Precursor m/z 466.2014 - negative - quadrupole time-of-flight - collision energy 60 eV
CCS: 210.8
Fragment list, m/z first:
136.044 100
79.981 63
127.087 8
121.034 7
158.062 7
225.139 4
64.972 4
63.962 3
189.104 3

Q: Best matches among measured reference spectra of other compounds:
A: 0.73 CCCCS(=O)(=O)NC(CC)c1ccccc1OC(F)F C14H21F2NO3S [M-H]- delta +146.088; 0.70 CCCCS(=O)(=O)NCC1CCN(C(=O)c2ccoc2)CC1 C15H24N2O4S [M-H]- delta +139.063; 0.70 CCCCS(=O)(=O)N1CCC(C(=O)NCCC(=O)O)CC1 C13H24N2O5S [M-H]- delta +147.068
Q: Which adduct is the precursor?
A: [M+HCOO]-
Q: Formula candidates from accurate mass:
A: C21H31N3O4S (-0.8 ppm), C23H32ClNO4 (+2.9 ppm), C18H29F6NO3 (-4.7 ppm), C16H31N5O6S (+8.8 ppm); 102 CHNOPSFCl formulas within 10 ppm
Q: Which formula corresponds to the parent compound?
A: C21H31N3O4S
Q: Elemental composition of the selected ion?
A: C22H32N3O6S-
Q: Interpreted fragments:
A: 158.062 C10H8NO-, 136.044 C4H10NO2S-, 127.087 C6H11N2O-, 121.034 C4H9O2S-, 79.981 H2NO2S-
Q: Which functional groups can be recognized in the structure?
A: amide, sulfonamide, benzene ring, piperidine
Q: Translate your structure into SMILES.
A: CCCCS(=O)(=O)N1CCC(C(=O)N2Cc3ccccc3CC2C(=O)NC)CC1
